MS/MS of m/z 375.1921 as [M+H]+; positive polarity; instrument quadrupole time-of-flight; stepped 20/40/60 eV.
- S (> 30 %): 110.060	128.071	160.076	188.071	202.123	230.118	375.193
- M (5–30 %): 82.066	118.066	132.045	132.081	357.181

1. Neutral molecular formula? C20H26N2O5
2. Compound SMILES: CC(C)c1ccc(N2CCC(C(=O)N3CCOC(CC(=O)O)C3)C2=O)cc1
